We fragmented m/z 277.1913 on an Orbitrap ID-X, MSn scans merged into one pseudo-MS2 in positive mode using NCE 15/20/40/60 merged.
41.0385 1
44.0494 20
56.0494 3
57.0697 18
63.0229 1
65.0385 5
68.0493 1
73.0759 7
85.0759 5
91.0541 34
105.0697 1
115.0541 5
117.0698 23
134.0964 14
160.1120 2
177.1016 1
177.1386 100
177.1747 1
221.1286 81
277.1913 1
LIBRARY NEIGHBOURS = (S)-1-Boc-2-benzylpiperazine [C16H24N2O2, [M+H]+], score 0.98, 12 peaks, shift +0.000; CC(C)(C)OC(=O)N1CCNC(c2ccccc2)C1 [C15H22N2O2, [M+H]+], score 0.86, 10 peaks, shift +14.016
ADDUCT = [M+H]+
FORMULA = C16H24N2O2
PRECURSOR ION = C16H25N2O2+
FRAGMENTS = 221.1286 C12H17N2O2+, 177.1386 C11H17N2+, 134.0964 C9H12N+, 117.0698 C9H9+, 91.0541 C7H7+, 73.0759 C3H9N2+, 57.0697 C4H9+, 44.0494 C2H6N+
NEUTRAL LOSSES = C4H8 (butene) to 221.1286; C5H8O2 (a Boc group, as isobutene + CO2) to 177.1386
DIAGNOSTIC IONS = 91.0541 = benzyl/tropylium; 57.0697 = butyl cation
SMILES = CC(C)(C)OC(=O)N1CCNC(Cc2ccccc2)C1
NAME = 1-BOC-3-BENZYLPIPERAZINE
